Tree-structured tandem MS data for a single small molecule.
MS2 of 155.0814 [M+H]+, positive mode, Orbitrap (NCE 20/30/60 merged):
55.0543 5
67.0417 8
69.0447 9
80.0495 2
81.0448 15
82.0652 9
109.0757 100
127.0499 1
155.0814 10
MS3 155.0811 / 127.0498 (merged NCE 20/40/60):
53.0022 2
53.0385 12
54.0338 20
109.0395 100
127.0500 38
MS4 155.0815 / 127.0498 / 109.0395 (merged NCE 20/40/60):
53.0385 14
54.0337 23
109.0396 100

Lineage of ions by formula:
C7H11N2O2+, minus C2H4 gives C5H7N2O2+, minus H2O gives C5H5N2O+
Top-ranked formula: C7H10N2O2. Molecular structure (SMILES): CC(C)(C(=O)O)c1cnc[nH]1. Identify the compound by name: 2-(1H-imidazol-4-yl)-2-methylpropanoic acid.
